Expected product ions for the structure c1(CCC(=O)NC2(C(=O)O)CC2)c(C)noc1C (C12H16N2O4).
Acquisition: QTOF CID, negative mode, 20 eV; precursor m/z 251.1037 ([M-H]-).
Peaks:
Ion m/z & RA % & ion \\
100.0395 & 100 & C4H6NO2- \\
251.1034 & 41 & C12H15N2O4- \\
207.1139 & 30 & C11H15N2O2- \\
124.0765 & 7 & C7H10NO- \\
98.0602 & 5 & C5H8NO- \\
96.0446 & 4 & C5H6NO- \\
150.0557 & 4 & C8H8NO2- \\
83.0493 & 3 & C5H7O- \\
106.0652 & 2 & C7H8N- \\
CCS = 161.2
